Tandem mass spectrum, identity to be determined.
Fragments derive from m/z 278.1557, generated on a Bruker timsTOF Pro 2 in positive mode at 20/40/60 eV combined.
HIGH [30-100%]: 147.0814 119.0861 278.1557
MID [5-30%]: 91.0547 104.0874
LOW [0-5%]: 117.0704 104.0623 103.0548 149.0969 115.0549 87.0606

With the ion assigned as [M+H]+, the free molecule has mass 278.1557 - 1.0073 = 277.1484.
Elemental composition C16H20FNO2 (+2.2 ppm, RDBE 7), picked from 12 formulas within 10 ppm.
How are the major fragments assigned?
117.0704 C9H9+, loss of C7H12FNO2
104.0874 C5H11FN+, loss of C11H10O2
91.0547 C7H7+, loss of C9H14FNO2; benzyl/tropylium
Likely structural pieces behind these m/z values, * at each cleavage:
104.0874 *NC1CC(C)(F)C1
All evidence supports C16H20FNO2 with the connectivity Cc1cc2c(cc1C)C(C(=O)NC1CC(C)(F)C1)CO2.
Caveat: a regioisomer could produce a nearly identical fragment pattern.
